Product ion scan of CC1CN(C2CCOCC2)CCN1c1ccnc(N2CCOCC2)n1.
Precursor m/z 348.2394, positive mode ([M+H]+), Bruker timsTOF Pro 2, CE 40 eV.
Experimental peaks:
# strong (above 30% of base peak)
348.2398 [C18H30N5O2+],221.1403 [C11H17N4O+],207.1250 [C10H15N4O+]
# medium (5-30%)
276.1824 [C14H22N5O+],264.1829 [C13H22N5O+],247.1564 [C13H19N4O+],142.1234 [C8H16NO+],128.1074 [C7H14NO+]
CCS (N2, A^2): 192.3
